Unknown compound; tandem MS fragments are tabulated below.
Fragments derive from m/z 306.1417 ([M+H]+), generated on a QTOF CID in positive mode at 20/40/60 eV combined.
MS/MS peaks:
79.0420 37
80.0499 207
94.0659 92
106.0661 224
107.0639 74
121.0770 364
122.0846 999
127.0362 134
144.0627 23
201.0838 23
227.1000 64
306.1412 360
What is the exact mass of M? 305.1340
Which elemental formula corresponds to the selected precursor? C16H18F2N3O+
Fragment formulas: 227.1000 C11H13F2N2O+, 127.0362 C7H5F2+, 80.0499 C5H6N+, 79.0420 C5H5N+
Neutral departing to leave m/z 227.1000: C5H5N
Anyone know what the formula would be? C16H17F2N3O
Rings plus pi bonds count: 9
Which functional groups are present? amide, secondary amine, benzene ring, pyridine, aryl fluoride
Structure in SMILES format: CC(NCC(=O)NCc1cc(F)cc(F)c1)c1ccncc1
